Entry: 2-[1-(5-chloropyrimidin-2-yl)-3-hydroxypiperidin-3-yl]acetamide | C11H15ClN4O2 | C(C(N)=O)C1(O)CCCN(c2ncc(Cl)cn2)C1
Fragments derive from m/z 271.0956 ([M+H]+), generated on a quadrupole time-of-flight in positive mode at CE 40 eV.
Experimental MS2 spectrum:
208.064:100[C10H11ClN3+] 142.017:22[C5H5ClN3+] 130.018:9[C4H5ClN3+] 180.033:5[C8H7ClN3+] 193.041:4 192.033:3[C9H7ClN3+] 79.055:2[C6H7+]
Ion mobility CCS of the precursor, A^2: 153.6
